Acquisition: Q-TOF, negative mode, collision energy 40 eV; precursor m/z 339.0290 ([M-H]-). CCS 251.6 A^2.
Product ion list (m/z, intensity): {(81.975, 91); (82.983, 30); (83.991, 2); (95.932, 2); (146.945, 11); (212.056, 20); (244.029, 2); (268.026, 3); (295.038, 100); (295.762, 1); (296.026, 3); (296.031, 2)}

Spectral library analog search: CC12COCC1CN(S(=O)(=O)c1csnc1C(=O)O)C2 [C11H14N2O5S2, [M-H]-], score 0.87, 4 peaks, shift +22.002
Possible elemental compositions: C11H14F2N2O4S2 (-0.1 ppm), C8H11Cl2FN8O2 (-1.0 ppm), C15H17O3PS2 (+1.8 ppm), C11H18Cl2N4S2 (+3.8 ppm), C16H9ClF4N2 (-8.1 ppm); 134 CHNOPSFCl formulas within 10 ppm
Provide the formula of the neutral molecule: C11H14F2N2O4S2
Major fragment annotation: 295.038 C10H13F2N2O2S2-; 212.056 C7H12F2NO2S-; 81.975 C3NS-
Predicted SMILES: CC1CN(S(=O)(=O)c2csnc2C(=O)O)CC(C)C1(F)F
